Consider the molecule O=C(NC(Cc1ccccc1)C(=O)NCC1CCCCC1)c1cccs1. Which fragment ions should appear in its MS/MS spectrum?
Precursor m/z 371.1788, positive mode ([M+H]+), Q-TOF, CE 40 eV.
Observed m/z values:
HIGH [above 30% of base peak]:
110.990 [C5H3OS+]
MID [5-30%]:
97.101 [C7H13+], 114.128 [C7H16N+], 230.064 [C13H12NOS+]
